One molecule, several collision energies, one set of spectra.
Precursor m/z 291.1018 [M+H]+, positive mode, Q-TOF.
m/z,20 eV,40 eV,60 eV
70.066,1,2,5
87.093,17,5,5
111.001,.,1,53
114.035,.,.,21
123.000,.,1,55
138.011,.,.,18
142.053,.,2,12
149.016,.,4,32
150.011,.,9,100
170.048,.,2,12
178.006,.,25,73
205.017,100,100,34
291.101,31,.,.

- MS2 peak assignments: 205.017 C10H6ClN2O+; 142.053 C9H6N2+; 111.001 C6H4Cl+; 87.093 C4H11N2+
- Predicted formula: C14H15ClN4O
- Output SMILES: NC1CCN(C(=O)c2c[nH]nc2-c2ccccc2Cl)C1
